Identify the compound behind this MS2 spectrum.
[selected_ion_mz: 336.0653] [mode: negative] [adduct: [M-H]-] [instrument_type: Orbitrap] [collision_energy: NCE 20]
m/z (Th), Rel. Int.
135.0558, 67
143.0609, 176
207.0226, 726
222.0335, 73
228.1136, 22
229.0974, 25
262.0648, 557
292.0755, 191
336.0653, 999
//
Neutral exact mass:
337.0732
What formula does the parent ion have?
C14H14N3O5S-
Fragmentation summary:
292.0755 C13H14N3O3S-, 262.0648 C12H12N3O2S-, 207.0226 C9H7N2O2S-
Which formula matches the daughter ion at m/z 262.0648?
C12H12N3O2S-
What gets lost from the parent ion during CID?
CO2 (carbon dioxide) to 292.0755
Which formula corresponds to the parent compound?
C14H15N3O5S
What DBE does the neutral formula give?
9
Which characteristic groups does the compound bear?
carboxylic acid; sulfonamide; benzene ring; pyrazole
SMILES:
O=S(=O)(NC1(C(=O)O)CCOC1)c1cnn(-c2ccccc2)c1
